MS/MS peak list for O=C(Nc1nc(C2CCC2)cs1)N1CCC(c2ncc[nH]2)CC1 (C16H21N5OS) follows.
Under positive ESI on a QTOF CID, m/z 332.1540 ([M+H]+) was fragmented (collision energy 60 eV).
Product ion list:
>30%: 153.012 [C6H5N2OS+]
5-30%: 85.011; 126.001; 135.092 [C8H11N2+]; 150.103 [C8H12N3+]; 152.119 [C8H14N3+]; 181.043 [C8H9N2OS+]
